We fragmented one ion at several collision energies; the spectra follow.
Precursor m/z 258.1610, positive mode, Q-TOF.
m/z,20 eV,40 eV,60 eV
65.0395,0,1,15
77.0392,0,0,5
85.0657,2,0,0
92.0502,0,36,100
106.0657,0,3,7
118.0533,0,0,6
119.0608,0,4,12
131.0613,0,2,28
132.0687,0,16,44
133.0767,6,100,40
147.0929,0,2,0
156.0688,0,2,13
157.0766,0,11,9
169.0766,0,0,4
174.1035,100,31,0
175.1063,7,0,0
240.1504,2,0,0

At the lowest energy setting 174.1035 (C10H12N3+) is the base peak; at the highest, 92.0502 (C6H6N+) is.
Adduct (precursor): [M+H]+
Annotated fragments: 174.1035 C10H12N3+; 157.0766 C10H9N2+; 156.0688 C10H8N2+; 92.0502 C6H6N+; 65.0395 C5H5+
What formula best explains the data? C15H19N3O
Best-matching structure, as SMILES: CCCCC(=O)Nc1ccccc1-n1ccc(C)n1
